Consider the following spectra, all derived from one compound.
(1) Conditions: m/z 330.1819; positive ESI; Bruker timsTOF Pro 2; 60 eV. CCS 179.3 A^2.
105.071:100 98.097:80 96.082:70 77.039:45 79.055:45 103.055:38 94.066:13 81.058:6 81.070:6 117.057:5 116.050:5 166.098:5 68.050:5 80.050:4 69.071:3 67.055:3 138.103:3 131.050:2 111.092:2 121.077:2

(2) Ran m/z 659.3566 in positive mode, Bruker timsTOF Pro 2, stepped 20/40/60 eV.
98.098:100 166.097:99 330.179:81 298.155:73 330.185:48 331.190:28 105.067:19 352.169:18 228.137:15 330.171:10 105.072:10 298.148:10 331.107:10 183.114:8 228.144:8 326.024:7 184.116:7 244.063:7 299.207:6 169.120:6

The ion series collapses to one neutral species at 329.1746 from 330.1819 as [M+H]+; 329.1747 from 659.3566 as [2M+H]+.
{"formula": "C18H23N3O3", "fragments": "from the [M+H]+ precursor, 105.071 C8H9+; 98.097 C6H12N+; 96.082 C6H10N+; 79.055 C6H7+; 77.039 C6H5+", "smiles": "COCc1cccc(CC(=O)N2CCCCCC2c2ncon2)c1", "name": "2-[3-(methoxymethyl)phenyl]-1-[2-(1,2,4-oxadiazol-3-yl)azepan-1-yl]ethan-1-one"}
